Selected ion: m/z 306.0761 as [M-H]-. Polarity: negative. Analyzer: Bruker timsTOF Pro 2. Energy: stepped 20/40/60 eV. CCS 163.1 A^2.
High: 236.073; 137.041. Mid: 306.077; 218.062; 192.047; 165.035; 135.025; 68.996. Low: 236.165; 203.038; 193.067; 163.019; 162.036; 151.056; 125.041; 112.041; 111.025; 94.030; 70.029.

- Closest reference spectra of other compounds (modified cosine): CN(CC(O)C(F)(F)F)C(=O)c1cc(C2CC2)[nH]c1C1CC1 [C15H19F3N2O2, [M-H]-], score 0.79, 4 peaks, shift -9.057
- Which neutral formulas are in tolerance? C13H13F4NO3 (+0.7 ppm), C11H10FN7O3 (+1.5 ppm), C11H18FN3O2S2 (+3.0 ppm), C9H15FN5O4P (-3.9 ppm); 54 CHNOPSFCl formulas within 10 ppm
- Which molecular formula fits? C13H13F4NO3
- Functional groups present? amide, alcohol, benzene ring, trifluoromethyl, aryl fluoride
- Structure, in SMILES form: CC(O)(CNC(=O)C1Cc2cc(F)ccc2O1)C(F)(F)F
